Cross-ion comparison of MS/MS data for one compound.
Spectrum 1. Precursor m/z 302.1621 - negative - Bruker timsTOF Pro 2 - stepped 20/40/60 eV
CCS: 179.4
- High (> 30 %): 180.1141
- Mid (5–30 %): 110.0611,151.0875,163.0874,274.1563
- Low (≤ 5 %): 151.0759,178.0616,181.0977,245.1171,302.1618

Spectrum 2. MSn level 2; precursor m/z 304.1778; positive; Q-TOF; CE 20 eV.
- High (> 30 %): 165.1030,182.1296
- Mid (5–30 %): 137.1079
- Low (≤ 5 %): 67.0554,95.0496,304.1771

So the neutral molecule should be 303.1694 from 302.1621 as [M-H]-; 303.1705 from 304.1778 as [M+H]+.
Q: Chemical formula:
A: C15H21N5O2
Q: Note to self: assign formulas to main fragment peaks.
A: from the [M-H]- precursor, 274.1563 C15H20N3O2-; 180.1141 C9H14N3O-; 163.0874 C9H11N2O-; 151.0875 C8H11N2O-; 110.0611 C6H8NO-
Q: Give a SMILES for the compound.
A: CCc1n[nH]c(=O)c(CNC(=O)C2CCC3(C2)N=N3)c1CC
